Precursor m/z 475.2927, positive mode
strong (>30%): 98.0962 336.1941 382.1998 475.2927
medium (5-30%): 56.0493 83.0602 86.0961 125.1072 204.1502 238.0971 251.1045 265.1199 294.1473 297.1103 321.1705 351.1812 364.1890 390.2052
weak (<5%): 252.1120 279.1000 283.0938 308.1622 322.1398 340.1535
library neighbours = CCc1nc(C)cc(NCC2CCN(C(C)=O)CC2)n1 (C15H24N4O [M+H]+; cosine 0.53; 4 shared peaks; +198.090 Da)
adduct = [M+H]+
formula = C26H34N8O
fragments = 390.2052 C21H24N7O+, 364.1890 C19H22N7O+, 351.1812 C18H21N7O+, 336.1941 C18H22N7+, 294.1473 C15H16N7+, 125.1072 C7H13N2+, 98.0962 C6H12N+, 56.0493 C3H6N+
class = Diazinanes / Piperazines
name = Lerociclib
smiles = CC(C)N1CCN(c2ccc(Nc3ncc4cc5n(c4n3)C3(CCCCC3)CNC5=O)nc2)CC1
instrument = Orbitrap ID-X
collision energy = NCE 20/60 merged
